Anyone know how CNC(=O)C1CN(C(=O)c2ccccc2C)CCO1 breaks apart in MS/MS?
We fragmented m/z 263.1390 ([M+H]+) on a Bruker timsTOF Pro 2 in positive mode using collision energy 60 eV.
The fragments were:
65.039 9 C5H5+
91.055 100 C7H7+
119.050 6 C8H7O+
